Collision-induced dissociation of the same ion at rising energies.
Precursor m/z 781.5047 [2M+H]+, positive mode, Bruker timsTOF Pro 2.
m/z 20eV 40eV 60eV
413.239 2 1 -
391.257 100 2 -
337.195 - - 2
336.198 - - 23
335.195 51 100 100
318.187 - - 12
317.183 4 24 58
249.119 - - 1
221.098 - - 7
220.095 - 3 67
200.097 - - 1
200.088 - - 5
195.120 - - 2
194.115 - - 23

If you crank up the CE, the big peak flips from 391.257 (C20H34F3N2O2+) to 335.195 (C16H26F3N2O2+).
Question: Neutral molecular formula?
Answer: C20H33F3N2O2
Question: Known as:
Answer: N-{2-[3-(tert-butoxy)cyclobutyl]ethyl}-9-(trifluoromethyl)-6-azaspiro[3.5]nonane-6-carboxamide
Question: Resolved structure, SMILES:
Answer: CC(C)(C)OC1CC(CCNC(=O)N2CCC(C(F)(F)F)C3(CCC3)C2)C1
